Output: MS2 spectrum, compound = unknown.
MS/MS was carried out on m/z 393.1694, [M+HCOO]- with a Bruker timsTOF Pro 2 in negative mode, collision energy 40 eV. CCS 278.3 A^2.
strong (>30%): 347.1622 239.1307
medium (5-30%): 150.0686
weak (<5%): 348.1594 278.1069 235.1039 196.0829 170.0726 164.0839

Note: [M+HCOO]- assumed; M = 393.1694 - 44.9982 = 348.1712 Da.
formula_candidates=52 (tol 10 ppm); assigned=C19H20N6O; error=+3.8 ppm; rdbe=13
Candidate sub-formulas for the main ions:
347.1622 C19H19N6O-, loss of formic acid from the adduct (CH2O2)
239.1307 C14H15N4-, loss of C6H6N2O3
150.0686 C7H8N3O-, loss of C13H13N3O2
The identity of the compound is Cc1[nH]ncc1C(=O)N1CCN(c2ccnc(-c3ccccc3)n2)CC1, formula C19H20N6O.
